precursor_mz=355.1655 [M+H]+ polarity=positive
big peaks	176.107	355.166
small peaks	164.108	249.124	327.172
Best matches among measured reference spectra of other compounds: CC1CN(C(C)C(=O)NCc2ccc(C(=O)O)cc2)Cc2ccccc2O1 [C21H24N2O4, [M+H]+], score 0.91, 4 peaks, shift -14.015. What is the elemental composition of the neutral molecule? C20H22N2O4. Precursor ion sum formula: C20H23N2O4+. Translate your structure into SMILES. O1CCN(C(C)C(=O)NCc2ccc(C(=O)O)cc2)Cc2ccccc21. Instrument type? Bruker timsTOF Pro 2. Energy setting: 20 eV. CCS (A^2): 188.9.
